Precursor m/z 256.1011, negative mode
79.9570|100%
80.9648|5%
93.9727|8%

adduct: [M-H]-
candidate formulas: C10H21F2NS2 (+0.1 ppm), C12H19NO3S (-0.7 ppm), C12H17ClFN3 (-4.4 ppm); 8 CHNOPSFCl formulas within 5 ppm
formula: C12H19NO3S
diagnostic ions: 79.9570 = SO3 radical anion
smiles: O=S(=O)(O)CCCN(CC)c1cccc(C)c1
instrument: Orbitrap ID-X
collision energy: NCE 60%
